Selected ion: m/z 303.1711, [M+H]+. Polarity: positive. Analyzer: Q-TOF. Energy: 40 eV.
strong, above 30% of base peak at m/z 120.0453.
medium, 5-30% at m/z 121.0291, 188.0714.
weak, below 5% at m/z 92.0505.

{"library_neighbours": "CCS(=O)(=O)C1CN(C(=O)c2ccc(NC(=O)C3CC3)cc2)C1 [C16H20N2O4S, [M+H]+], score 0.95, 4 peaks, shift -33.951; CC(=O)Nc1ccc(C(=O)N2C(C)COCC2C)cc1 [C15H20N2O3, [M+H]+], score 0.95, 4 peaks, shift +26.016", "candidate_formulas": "C17H22N2O3 (+2.6 ppm), C17H25ClF2 (+8.4 ppm), C14H26N2O3S (-8.6 ppm); 21 CHNOPSFCl formulas within 10 ppm", "formula": "C17H22N2O3", "smiles": "C(=O)(NC1CCCCC1O)c1ccc(NC(=O)C2CC2)cc1"}
